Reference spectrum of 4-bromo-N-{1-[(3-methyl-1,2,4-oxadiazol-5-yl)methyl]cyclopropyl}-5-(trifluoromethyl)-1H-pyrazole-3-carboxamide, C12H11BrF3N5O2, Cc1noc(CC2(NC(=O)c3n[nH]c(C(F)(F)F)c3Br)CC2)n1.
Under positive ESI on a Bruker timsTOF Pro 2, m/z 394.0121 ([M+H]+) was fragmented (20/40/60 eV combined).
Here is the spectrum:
154.0982	100	C7H12N3O+
240.9227	66	C5HBrF3N2O+
394.0134	63	C12H12BrF3N5O2+
137.0713	51	C7H9N2O+
113.9914	43
192.9103	17
376.0026	17	C12H10BrF3N5O+
CCS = 174.1
